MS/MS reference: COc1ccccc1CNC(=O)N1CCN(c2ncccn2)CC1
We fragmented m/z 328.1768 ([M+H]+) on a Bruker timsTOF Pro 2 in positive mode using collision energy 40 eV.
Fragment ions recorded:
30-100%	91.0545,121.0653,122.0716
5-30%	93.0702,148.0874,149.0831,165.1138,191.0929
0-5%	65.0390,80.0496,95.0609,161.0825,242.1287
